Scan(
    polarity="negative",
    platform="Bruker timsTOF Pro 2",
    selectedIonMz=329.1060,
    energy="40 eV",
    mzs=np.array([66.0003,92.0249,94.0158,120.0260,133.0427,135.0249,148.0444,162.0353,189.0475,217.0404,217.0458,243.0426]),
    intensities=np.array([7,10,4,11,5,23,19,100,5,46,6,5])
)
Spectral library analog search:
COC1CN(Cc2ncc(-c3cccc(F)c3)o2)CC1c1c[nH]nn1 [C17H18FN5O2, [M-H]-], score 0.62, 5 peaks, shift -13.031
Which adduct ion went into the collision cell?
[M-H]-
Possible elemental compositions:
C16H15FN4O3 (+1.4 ppm), C16H18ClF3N2 (+6.7 ppm), C11H18N6O4S (+6.8 ppm), C16H20F2O3S (+9.6 ppm); 65 CHNOPSFCl formulas within 10 ppm
Elemental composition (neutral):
C16H15FN4O3
Fragment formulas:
94.0158 C4H2N2O-; 92.0249 C4H2N3-
Which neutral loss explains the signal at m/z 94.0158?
C12H12FN2O2
Which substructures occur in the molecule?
amide; benzene ring; aryl fluoride
Resolved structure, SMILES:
CC(=O)NCCc1noc(Cc2coc(-c3ccc(F)cc3)n2)n1
